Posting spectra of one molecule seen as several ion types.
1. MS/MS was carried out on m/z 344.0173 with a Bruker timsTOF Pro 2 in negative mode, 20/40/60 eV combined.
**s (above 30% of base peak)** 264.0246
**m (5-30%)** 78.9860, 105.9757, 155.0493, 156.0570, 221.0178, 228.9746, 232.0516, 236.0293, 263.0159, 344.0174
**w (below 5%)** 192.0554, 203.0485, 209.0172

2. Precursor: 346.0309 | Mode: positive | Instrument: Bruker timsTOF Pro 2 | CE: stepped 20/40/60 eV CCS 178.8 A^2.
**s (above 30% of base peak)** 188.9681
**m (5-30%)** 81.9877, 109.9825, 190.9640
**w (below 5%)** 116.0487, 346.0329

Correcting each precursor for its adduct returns 345.0246 from 344.0173 as [M-H]-; 345.0236 from 346.0309 as [M+H]+.
- Empirical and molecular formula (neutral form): C15H11N3O3S2
- What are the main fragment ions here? from the [M-H]- precursor, 264.0246 C14H6N3OS-; 236.0293 C13H6N3S-; 228.9746 C7H5N2O3S2-; 156.0570 C9H6N3-; 78.9860 CH3O2S-
- Propose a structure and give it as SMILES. O=S(C)(=O)c1cc(-c2nc(-c3cccc4[nH]ccc34)no2)cs1
